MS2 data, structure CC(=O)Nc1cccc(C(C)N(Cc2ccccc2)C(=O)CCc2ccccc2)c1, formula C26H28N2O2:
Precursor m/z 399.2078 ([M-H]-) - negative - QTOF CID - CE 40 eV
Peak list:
LARGE [above 30% of base peak]: 160.077 [C10H10NO-] 238.124 [C16H16NO-]
MEDIUM [5-30%]: 118.067 [C8H8N-] 162.092 [C10H12NO-] 399.209 [C26H27N2O2-]
SMALL [below 5%]: 104.050 [C7H6N-] 120.082 [C8H10N-] 307.146 [C19H19N2O2-]
Ion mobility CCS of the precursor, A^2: 203.7
